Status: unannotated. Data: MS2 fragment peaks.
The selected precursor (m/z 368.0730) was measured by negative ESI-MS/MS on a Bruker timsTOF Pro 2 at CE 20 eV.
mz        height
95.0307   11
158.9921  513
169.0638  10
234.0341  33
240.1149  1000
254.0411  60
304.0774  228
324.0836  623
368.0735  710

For [M-H]- the neutral molecule weighs 368.0730 + 1.0073 = 369.0803.
Mass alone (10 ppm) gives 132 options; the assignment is C15H16FN3O5S, error +2.2 ppm, RDBE 9.
Major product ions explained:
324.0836 C14H15FN3O3S-, loss of carbon dioxide (CO2)
254.0411 C10H9FN3O2S-, loss of C5H6O3
234.0341 C10H8N3O2S-, loss of C5H7FO3
158.9921 C6H4FO2S-, loss of C9H11N3O3
These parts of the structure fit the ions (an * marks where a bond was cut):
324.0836 *c1ccc(S(=O)(=O)Nc2cnn(C3CCOC3)c2C)c(F)c1
254.0411 *c1ccc(S(=O)(=O)Nc2cnn(*)c2C)c(F)c1
158.9921 *c1ccc(S(*)(=O)=O)c(F)c1
Spectrum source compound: Cc1c(NS(=O)(=O)c2ccc(C(=O)O)cc2F)cnn1C1CCOC1, C15H16FN3O5S.
